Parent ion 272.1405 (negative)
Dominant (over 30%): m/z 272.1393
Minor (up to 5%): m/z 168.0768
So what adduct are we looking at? [M-H]-. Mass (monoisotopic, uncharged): 273.1477. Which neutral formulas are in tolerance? C15H19N3O2 (+0.2 ppm), C8H19N9S (-2.3 ppm), C12H23ClF3N (+2.4 ppm), C10H19F4N3O (+4.9 ppm); 8 CHNOPSFCl formulas within 5 ppm. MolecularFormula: C15H19N3O2. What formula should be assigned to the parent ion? C15H18N3O2-. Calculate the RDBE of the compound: 8. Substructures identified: benzene ring; pyrimidine. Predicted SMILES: CC(Nc1cc(=O)n(C(C)C)c(=O)[nH]1)c1ccccc1. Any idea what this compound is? Mavacamten. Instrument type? Orbitrap ID-X. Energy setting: NCE 20%.
